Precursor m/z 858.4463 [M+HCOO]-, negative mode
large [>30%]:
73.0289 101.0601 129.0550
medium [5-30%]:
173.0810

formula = C41H67NO15
class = Carbohydrates and carbohydrate conjugates
np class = Polyketides > Macrolides
groups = ester, lactone, aldehyde, alcohol, methoxy, tertiary amine
name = Midecamycin
smiles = CCC(=O)OC1CC(=O)OC(C)CC=CC=CC(O)C(C)CC(CC=O)C(OC2OC(C)C(OC3CC(C)(O)C(OC(=O)CC)C(C)O3)C(N(C)C)C2O)C1OC
main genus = Streptomyces
instrument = Orbitrap ID-X
collision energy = NCE 20
